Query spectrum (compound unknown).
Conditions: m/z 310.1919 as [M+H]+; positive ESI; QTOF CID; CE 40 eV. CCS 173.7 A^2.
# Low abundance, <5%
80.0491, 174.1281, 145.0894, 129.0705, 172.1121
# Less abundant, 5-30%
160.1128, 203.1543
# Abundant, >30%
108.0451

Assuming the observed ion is [M+H]+, M is 310.1919 - 1.0073 = 309.1846 Da.
Against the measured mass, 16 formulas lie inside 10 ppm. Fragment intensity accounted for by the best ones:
C19H23N3O +1.7 ppm, 100%
C16H24FN3O2 -2.0 ppm, 100%
C16H27N3OS -9.2 ppm, 100%
Candidate C19H23N3O preferred (+1.7 ppm, RDBE 10); candidates such as C16H24FN3O2 achieve the same coverage only with more heteroatom kinds.
Fragment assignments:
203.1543 C13H19N2+, loss of C6H5NO
160.1128 C11H14N+, loss of C8H10N2O
108.0451 C6H6NO+, loss of C13H18N2
Here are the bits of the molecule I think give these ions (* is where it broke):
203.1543 *N1CC2CN(C)C(c3ccccc3)C2C1
160.1128 *C1CN(C)C(c2ccccc2)C1*
108.0451 *C(=O)c1cc[nH]c1C
The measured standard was 2-methyl-3-{5-methyl-4-phenyl-octahydropyrrolo[3,4-c]pyrrole-2-carbonyl}-1H-pyrrole (C19H23N3O), SMILES Cc1[nH]ccc1C(=O)N1CC2CN(C)C(c3ccccc3)C2C1.
